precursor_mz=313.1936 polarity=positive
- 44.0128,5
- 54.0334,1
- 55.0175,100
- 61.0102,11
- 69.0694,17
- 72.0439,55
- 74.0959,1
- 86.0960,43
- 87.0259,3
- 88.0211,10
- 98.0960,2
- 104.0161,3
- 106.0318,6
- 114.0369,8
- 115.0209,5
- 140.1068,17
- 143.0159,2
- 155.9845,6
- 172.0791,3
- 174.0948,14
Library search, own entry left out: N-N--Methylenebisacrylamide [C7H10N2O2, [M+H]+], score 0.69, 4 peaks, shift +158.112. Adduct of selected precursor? [M+H]+. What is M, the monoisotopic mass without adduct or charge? 312.1871. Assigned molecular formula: C16H28N2O2S. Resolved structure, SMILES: O=C(CCSCCC(=O)NC1CCCC1)NC1CCCC1. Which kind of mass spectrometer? Orbitrap ID-X. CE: NCE 60%.
